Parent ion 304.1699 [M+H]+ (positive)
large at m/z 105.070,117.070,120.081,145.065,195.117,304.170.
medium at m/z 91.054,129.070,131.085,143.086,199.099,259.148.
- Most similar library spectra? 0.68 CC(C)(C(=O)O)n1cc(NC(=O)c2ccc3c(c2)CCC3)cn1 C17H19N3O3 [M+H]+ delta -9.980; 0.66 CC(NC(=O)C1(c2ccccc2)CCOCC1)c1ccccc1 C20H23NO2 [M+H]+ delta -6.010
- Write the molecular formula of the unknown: C21H21NO
- Annotated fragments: 145.065 C10H9O+; 129.070 C10H9+; 117.070 C9H9+
- Single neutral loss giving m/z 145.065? C11H13N
- Anything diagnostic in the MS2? 91.054 = benzyl/tropylium
- What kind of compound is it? Organoheterocyclic compounds > Piperidines > Piperidinones
- Identified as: Ubiquitin Isopeptidase Inhibitor II, F6
- Structure, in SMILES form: Cc1ccc(C=C2CNCC(=Cc3ccc(C)cc3)C2=O)cc1
- Instrument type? Orbitrap ID-X
- Which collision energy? NCE 20/30/60 merged
